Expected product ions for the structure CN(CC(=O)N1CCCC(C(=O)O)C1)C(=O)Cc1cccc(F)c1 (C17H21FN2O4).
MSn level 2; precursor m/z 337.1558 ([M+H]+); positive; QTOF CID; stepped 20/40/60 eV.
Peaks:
Major [above 30% of base peak]: 109.046, 130.087, 208.078
Moderate [5-30%]: 112.076, 129.067, 180.084, 192.047
Minor [below 5%]: 162.074
